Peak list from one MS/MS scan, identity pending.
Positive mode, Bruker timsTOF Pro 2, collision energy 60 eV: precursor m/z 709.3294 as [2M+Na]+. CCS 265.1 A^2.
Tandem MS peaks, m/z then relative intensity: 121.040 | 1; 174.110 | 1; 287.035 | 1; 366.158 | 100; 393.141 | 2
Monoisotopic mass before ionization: 343.1696
Precursor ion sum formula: C38H44F2N6NaO4+
Assign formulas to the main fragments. 366.158 C19H22FN3NaO2+
Note: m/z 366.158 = C19H22FN3NaO2+
Which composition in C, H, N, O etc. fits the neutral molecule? C19H22FN3O2
rdbe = 10
Groups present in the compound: amide; benzene ring; pyridine; aryl fluoride
Proposed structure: CC(NC(=O)c1ccc(NC(=O)C(C)(C)C)nc1)c1ccc(F)cc1
